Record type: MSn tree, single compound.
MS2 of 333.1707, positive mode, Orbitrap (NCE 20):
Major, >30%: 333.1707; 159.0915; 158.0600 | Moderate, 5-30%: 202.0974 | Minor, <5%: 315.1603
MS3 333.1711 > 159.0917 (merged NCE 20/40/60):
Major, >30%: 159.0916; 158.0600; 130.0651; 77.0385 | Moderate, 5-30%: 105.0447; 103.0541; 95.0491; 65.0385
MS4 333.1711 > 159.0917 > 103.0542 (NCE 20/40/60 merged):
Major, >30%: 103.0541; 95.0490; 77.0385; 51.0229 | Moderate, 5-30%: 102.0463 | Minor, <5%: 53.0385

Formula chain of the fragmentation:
C20H21N4O+ -(C10H10N2O)-> C10H11N2+ -(C2H4N2)-> C8H7+
Which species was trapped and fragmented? [M+H]+
Which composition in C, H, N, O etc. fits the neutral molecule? C20H20N4O
What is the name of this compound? 1-methyl-N-[2-(1-methyl-1H-benzimidazol-2-yl)ethyl]-1H-indole-3-carboxamide
Structure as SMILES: Cn1cc(C(=O)NCCc2nc3ccccc3n2C)c2ccccc21
